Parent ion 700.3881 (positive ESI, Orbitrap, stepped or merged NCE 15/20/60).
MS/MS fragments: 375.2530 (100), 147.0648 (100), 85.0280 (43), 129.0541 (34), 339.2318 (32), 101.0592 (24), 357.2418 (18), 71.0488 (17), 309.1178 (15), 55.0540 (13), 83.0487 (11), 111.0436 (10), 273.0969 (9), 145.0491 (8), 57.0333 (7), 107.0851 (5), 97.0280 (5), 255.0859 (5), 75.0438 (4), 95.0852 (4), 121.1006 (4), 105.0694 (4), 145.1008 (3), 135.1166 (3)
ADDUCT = [M+NH4]+
NEUTRAL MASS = 682.3564
FRAGMENTS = 375.2530 C23H35O4+, 147.0648 C6H11O4+, 85.0280 C4H5O2+
FORMULA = C35H54O13
SMILES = CC1OC(OC2CCC3(C)C(CCC4C3CCC3(C)C(C5=CC(=O)OC5)CCC43O)C2)C(OC2OC(CO)C(O)C(O)C2O)C(O)C1O
REPORTED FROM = Digitalis lanata
